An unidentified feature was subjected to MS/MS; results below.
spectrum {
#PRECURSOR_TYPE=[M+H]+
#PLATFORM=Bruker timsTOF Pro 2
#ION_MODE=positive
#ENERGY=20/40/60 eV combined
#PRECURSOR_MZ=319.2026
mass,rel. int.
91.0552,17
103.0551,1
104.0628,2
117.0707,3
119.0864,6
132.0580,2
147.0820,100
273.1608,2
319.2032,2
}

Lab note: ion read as [M+H]+, so M = 319.2026 - 1.0073 = 318.1953 Da.
18 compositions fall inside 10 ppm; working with C18H26N2O3 (+3.1 ppm; RDBE 7).
Product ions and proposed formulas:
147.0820 C10H11O+, loss of C8H16N2O2
119.0864 C9H11+, loss of C9H16N2O3
91.0552 C7H7+, loss of C11H20N2O3; benzyl/tropylium
Proposed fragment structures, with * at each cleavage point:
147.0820 *C(=O)c1ccc(C(C)C)cc1
119.0864 *c1ccc(C(C)C)cc1
Structure: CCOC(=O)N1CCC(NC(=O)c2ccc(C(C)C)cc2)CC1 (C18H26N2O3).
